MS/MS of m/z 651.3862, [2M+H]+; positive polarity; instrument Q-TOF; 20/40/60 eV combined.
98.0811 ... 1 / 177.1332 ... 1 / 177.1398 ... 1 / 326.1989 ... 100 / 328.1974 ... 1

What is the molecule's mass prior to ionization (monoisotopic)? 325.1903. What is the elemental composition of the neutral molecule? C18H23N5O. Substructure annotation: amide, secondary amine, benzene ring, piperazine. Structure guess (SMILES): O=C(C1CCc2nncn2C1)N1CCNC(Cc2ccccc2)C1. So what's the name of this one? 3-benzyl-1-{5H,6H,7H,8H-[1,2,4]triazolo[4,3-a]pyridine-6-carbonyl}piperazine.
